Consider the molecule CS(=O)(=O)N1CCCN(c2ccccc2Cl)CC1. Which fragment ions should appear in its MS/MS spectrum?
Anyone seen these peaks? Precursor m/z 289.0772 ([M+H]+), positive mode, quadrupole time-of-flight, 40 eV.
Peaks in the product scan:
LOW (below 5%)	136.043 [C4H10NO2S+],181.054 [C9H10ClN2+],209.084 [C11H14ClN2+]
MID (5-30%)	118.065 [C8H8N+],132.081 [C9H10N+],138.011 [C7H5ClN+],140.027 [C7H7ClN+],144.081 [C10H10N+],145.079,146.095,147.093,153.034,154.042 [C8H9ClN+],175.123 [C11H15N2+],180.055,182.059
HIGH (above 30% of base peak)	168.058 [C9H11ClN+]
